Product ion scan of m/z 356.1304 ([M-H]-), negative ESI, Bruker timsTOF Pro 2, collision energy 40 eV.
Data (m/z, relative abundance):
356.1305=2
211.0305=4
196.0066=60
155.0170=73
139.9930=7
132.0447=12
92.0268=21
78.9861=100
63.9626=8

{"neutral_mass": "357.1399", "formula": "C20H23NO3S", "fragments": "196.0066 C8H6NO3S-; 155.0170 C7H7O2S-; 132.0447 C8H6NO-; 78.9861 CH3O2S-; 63.9626 O2S-", "smiles": "CS(=O)(=O)c1cccc(C(=O)NCC2(c3ccccc3)CCCC2)c1", "name": "3-methanesulfonyl-N-[(1-phenylcyclopentyl)methyl]benzamide"}
